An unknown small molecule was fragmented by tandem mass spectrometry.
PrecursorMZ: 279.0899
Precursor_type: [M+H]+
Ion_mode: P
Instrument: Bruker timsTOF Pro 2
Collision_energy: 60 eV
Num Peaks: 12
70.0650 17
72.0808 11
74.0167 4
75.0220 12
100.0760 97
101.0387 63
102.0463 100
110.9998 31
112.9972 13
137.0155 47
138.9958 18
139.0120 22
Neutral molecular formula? C14H15ClN2O2
Structure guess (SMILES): Clc1cccc(-c2cnc(CN3CCOCC3)o2)c1
Substance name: 4-{[5-(3-chlorophenyl)-1,3-oxazol-2-yl]methyl}morpholine
